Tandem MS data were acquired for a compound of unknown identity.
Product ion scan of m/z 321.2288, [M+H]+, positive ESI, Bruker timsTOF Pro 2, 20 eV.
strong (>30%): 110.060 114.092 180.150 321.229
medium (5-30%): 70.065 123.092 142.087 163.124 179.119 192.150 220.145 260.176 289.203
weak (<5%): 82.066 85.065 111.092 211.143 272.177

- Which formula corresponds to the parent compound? C17H28N4O2
- Elucidated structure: N1(C(=O)C2(OC)CCNCC2)CCCC1c1c(C)nn(C)c1C
